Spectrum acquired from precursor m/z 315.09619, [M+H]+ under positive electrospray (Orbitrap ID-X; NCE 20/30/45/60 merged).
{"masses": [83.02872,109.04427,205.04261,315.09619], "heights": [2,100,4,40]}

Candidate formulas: C17H15FN2OS (0.0 ppm), C9H11FN8O4 (+0.6 ppm), C19H19ClS (-2.2 ppm), C13H24Cl2O2S (+4.8 ppm), C19H16ClFO (+4.9 ppm); 30 CHNOPSFCl formulas within 5 ppm. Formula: C17H15FN2OS. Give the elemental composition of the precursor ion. C17H16FN2OS+. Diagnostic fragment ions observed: 109.04427 = fluorobenzyl. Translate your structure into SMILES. c1(Cn2cnc3sc4c(c3c2=O)CCCC4)ccc(F)cc1.
